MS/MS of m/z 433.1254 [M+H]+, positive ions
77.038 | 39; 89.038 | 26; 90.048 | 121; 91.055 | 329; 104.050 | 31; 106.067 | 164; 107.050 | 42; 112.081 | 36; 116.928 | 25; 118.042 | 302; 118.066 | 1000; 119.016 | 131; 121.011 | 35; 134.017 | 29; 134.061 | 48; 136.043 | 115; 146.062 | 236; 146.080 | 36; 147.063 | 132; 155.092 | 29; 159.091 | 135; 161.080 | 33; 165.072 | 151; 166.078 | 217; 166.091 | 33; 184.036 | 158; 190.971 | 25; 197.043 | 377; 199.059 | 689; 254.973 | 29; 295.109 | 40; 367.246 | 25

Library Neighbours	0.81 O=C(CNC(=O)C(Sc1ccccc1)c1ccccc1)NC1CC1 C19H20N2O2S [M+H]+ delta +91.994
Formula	C21H24N2O4S2
Fragments	199.059 C13H11S+; 197.043 C13H9S+; 118.066 C8H8N+; 118.042 C8H6O+; 91.055 C7H7+
Smiles	O=C(CCNC(=O)C(Sc1ccccc1)c1ccccc1)NC1CCS(=O)(=O)C1
Instrument	Bruker timsTOF Pro 2
Collision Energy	60 eV
Ccs	204.4
